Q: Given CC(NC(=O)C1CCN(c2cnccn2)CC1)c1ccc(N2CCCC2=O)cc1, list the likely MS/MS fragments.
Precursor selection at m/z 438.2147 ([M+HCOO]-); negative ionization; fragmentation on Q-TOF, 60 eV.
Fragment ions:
```text
348.1394 | 34
186.0919 | 25 [C12H12NO-]
162.1045 | 62 [C9H12N3-]
160.0745 | 30
120.0555 | 80 [C6H6N3-]
94.0418 | 1000 [C4H4N3-]
```
CCS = 221.3
